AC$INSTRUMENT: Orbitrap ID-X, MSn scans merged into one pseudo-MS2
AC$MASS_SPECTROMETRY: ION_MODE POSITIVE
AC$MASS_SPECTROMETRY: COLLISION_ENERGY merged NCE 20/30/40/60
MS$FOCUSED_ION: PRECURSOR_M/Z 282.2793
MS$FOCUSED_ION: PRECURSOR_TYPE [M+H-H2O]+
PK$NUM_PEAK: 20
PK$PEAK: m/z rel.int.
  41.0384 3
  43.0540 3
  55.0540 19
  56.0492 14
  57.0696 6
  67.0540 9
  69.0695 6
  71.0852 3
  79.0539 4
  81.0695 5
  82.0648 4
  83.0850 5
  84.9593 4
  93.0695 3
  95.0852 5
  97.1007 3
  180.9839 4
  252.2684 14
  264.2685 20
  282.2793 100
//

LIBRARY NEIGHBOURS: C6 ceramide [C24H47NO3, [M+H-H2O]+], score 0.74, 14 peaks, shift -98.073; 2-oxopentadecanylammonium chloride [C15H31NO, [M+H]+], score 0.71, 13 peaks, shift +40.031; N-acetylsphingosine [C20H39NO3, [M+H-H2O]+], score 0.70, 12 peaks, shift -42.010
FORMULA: C18H37NO2
FRAGMENTS: 264.2685 C18H34N+, 252.2684 C17H34N+, 95.0852 C7H11+, 69.0695 C5H9+, 67.0540 C5H7+, 57.0696 C4H9+, 56.0492 C3H6N+, 55.0540 C4H7+
NEUTRAL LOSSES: H2O (water) to 264.2685, CH2O (formaldehyde) to 252.2684
RDBE: 1
CLASS: Organonitrogen compounds / Amines
NP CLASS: Fatty acids; Sphingolipids
GROUPS: alcohol, primary amine, long alkyl chain
SMILES: CCCCCCCCCCCCCC=CC(O)C(N)CO
NAME: sphingosine
REPORTED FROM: Homo sapiens
